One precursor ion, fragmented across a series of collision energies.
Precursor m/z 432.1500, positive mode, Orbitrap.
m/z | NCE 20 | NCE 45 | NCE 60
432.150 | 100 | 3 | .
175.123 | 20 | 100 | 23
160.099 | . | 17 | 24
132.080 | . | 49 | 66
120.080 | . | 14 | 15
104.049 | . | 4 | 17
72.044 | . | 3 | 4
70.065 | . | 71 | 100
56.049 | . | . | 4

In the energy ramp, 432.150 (C20H20F6N3O+) starts as the base peak and 70.065 (C4H8N+) ends as it.
- What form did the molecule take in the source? [M+H]+
- Identify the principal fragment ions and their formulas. 175.123 C11H15N2+, 160.099 C10H12N2+, 132.080 C9H10N+, 120.080 C8H10N+, 104.049 C7H6N+, 70.065 C4H8N+
- Give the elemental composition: C20H19F6N3O
- Tentative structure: O=C(CN1CCN(c2ccccc2)CC1)Nc1cc(C(F)(F)F)cc(C(F)(F)F)c1
